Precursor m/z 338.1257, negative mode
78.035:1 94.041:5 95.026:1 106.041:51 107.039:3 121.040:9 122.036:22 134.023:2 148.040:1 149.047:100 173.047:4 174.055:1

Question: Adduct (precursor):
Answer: [M-H]-
Question: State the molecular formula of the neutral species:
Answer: C17H17N5O3
Question: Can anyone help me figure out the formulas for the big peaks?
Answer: 173.047 C8H5N4O-, 149.047 C6H5N4O-, 122.036 C5H4N3O-, 106.041 C5H4N3-, 94.041 C4H4N3-
Question: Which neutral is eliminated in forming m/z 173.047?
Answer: C9H11NO2
Question: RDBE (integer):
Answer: 12
Question: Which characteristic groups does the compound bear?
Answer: lactam, methoxy, benzene ring, pyrimidine
Question: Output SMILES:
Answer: COc1ccc(N2CC(Nc3ncnc4onc(C)c34)CC2=O)cc1
Question: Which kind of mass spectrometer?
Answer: Bruker timsTOF Pro 2
Question: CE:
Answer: 40 eV
Question: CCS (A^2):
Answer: 185.8
